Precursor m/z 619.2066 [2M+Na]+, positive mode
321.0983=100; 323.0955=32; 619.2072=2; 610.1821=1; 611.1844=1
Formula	C14H19ClN2O3
Rdbe	6
Instrument	Bruker timsTOF Pro 2
Collision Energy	20 eV
Ccs	228.1
